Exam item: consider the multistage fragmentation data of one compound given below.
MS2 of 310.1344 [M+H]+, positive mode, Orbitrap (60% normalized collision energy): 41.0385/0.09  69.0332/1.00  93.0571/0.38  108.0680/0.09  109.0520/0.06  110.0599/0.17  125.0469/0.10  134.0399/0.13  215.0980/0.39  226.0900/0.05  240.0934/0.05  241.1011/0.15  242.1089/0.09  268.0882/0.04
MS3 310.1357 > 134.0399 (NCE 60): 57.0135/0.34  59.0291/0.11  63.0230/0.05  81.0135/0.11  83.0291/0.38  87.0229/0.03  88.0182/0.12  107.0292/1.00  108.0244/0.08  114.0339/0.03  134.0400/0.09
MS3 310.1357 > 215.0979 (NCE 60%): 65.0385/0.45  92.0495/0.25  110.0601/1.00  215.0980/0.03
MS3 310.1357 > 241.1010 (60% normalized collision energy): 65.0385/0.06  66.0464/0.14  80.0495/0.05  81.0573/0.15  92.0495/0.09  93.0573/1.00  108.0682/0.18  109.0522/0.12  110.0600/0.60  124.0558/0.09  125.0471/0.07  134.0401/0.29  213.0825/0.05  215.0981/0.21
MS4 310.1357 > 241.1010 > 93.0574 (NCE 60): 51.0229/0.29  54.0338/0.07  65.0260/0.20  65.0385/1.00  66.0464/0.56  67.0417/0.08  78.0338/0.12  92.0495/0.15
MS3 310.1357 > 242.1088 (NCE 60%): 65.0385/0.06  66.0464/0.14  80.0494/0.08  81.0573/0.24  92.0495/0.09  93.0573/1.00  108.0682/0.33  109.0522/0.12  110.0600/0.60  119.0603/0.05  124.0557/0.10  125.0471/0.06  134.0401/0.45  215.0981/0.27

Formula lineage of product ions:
C18H17FN3O+ -(C4H5O)-> C14H12FN3+
C18H17FN3O+ -(C4H4O)-> C14H13FN3+
1. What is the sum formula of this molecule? C18H16FN3O
2. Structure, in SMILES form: Cc1ccn2c(NC(=O)C3CC3)c(-c3ccc(F)cc3)nc2c1
